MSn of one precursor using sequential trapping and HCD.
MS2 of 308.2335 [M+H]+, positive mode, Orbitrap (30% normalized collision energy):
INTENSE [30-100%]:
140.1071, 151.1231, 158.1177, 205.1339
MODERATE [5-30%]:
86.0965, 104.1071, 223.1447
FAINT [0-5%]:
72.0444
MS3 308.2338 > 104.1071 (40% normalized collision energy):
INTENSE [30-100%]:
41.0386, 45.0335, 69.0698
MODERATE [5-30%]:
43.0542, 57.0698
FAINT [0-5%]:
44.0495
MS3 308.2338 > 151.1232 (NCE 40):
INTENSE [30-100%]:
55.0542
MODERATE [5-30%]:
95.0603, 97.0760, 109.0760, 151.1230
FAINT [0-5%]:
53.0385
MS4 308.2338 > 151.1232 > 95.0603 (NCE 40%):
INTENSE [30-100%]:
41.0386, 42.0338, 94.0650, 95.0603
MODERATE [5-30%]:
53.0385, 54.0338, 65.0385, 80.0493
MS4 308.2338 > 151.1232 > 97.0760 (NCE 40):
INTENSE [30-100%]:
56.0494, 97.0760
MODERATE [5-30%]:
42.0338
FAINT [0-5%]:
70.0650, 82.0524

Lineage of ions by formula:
C17H30N3O2+ -(C12H16N2O)-> C5H14NO+
C17H30N3O2+ -(C8H15NO2)-> C9H15N2+ -(C4H8)-> C5H7N2+
C17H30N3O2+ -(C8H15NO2)-> C9H15N2+ -(C4H6)-> C5H9N2+
Q: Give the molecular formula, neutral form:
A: C17H29N3O2
Q: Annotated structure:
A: C=C(C)Cc1c(C)nn(CCC(=O)NC(CO)C(C)C)c1C
